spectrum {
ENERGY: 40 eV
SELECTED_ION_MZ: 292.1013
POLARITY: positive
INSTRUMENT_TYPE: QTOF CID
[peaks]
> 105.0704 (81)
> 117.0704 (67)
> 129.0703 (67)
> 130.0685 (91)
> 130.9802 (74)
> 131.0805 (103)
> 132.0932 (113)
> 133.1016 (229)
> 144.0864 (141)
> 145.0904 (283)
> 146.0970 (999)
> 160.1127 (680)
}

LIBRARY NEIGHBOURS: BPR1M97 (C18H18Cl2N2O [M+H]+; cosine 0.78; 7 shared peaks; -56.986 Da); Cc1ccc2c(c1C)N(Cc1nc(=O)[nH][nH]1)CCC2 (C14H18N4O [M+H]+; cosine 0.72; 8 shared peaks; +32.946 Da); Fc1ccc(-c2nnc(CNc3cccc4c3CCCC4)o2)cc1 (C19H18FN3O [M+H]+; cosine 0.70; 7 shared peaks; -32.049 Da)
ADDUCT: [M+H]+
FORMULA: C15H17NO3S
SMILES: c1(C)cc(C)c2c(c1)CN(S(=O)(=O)c1ccco1)CC2
